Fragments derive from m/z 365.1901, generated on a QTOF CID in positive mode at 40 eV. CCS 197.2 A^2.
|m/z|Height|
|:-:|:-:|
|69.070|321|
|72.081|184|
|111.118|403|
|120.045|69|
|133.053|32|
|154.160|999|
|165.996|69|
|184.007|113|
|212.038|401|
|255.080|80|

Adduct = [M+H]+
Formula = C19H28N2O3S
Smiles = C1CCCC(C(C)N(C)Cc2nc3cc(S(=O)(=O)CC)ccc3o2)C1
